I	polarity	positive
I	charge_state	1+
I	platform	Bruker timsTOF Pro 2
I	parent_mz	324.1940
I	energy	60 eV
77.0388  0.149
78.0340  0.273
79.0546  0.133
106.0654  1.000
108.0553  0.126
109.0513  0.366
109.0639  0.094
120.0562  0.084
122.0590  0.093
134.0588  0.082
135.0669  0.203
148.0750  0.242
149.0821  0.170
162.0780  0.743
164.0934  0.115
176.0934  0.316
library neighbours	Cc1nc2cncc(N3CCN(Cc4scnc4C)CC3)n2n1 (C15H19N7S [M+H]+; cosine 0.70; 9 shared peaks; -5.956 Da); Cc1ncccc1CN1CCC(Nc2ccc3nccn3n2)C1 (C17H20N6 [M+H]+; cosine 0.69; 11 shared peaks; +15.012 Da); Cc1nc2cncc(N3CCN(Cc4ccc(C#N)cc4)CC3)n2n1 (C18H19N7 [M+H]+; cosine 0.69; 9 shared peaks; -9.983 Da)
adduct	[M+H]+
formula	C17H21N7
smiles	Cc1cc(N2CCN(C(C)c3cccnc3)CC2)n2ncnc2n1
name	1-{5-methyl-[1,2,4]triazolo[1,5-a]pyrimidin-7-yl}-4-[1-(pyridin-3-yl)ethyl]piperazine
